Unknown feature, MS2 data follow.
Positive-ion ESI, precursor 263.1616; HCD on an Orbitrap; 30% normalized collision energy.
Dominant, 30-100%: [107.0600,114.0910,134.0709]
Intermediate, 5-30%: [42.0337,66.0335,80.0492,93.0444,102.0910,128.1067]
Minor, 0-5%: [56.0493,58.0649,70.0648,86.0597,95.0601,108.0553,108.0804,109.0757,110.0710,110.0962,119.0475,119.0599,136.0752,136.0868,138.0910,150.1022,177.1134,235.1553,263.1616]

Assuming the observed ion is [M+H]+, M is 263.1616 - 1.0073 = 262.1543 Da.
Candidates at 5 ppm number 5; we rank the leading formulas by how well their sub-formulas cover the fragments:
C12H18N6O +0.4 ppm, 100%
C9H19FN6O2 -3.9 ppm, 38%
C12H26N2S2 +2.2 ppm, 6%
C14H21F3O -0.5 ppm, 0%
C17H20F2 +3.9 ppm, 0%
C12H18N6O was retained as the molecular formula: +0.4 ppm, RDBE 7, best fragment agreement.
Reading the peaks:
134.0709 C7H8N3+, loss of C5H11N3O
114.0910 C6H12NO+, loss of C6H7N5
102.0910 C5H12NO+, loss of C7H7N5
80.0492 C5H6N+, loss of C7H13N5O
66.0335 C4H4N+, loss of C8H15N5O
42.0337 C2H4N+, loss of C10H15N5O
Fragment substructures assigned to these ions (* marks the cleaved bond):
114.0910 *CN1CCOCC1C
102.0910 *N1CCOCC1C
Confirmed: CC1COCCN1Cc1cn(-c2cnn(C)c2)nn1 (C12H18N6O).
A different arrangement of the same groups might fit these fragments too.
